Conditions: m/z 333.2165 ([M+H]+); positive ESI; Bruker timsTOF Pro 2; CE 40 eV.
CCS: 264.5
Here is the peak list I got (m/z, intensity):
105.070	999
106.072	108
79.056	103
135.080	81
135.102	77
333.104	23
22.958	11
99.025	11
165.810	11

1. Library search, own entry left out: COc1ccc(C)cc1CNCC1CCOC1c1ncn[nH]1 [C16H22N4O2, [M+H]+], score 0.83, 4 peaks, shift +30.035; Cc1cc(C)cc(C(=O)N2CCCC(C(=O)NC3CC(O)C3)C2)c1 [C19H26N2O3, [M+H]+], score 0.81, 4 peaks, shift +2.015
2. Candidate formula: C19H28N2O3
3. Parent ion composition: C19H29N2O3+
4. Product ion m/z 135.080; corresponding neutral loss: C10H18N2O2
5. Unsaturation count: 7
6. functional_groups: amide, methoxy, tertiary amine, benzene ring, piperidine
7. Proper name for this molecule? (2R,3S)-2-(1-{[3-(methoxymethyl)phenyl]methyl}piperidin-4-yl)oxolane-3-carboxamide
8. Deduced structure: C1CC(C2OCCC2C(N)=O)CCN1Cc1cccc(COC)c1
